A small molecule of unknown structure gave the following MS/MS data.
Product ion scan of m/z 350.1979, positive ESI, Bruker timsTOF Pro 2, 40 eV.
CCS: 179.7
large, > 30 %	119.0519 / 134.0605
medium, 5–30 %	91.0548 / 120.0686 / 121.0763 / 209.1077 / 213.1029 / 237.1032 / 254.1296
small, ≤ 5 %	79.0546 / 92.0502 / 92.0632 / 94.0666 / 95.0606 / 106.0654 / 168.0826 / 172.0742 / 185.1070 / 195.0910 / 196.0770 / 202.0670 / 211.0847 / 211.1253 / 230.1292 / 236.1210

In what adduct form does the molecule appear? [M+H]+. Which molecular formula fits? C20H23N5O. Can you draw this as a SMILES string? Cc1cc(C)n(Cc2cccc(C(=O)NC3CCc4[nH]ncc4C3)c2)n1.
